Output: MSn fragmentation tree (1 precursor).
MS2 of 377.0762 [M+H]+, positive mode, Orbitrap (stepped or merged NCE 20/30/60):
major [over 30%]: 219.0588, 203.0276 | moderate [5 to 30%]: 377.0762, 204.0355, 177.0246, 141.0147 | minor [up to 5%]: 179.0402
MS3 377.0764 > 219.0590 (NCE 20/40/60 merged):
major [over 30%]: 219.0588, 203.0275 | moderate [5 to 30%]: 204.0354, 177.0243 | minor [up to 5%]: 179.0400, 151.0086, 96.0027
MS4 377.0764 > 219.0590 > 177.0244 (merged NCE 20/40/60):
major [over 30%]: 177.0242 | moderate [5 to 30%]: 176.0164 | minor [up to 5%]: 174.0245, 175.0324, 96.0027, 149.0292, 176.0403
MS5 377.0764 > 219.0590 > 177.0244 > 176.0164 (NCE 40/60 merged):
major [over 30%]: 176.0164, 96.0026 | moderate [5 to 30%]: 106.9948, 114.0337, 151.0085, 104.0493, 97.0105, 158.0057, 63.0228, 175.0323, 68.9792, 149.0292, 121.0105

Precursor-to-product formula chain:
C18H15F2N2O3S+ -(C7H4F2O2)-> C11H11N2OS+ -(C2H4N)-> C9H7NOS+ -(H)-> C9H6NOS+
Best-fit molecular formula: C18H14F2N2O3S
Which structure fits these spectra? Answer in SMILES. COc1cccc2sc(N3CC(OC(=O)c4c(F)cccc4F)C3)nc12
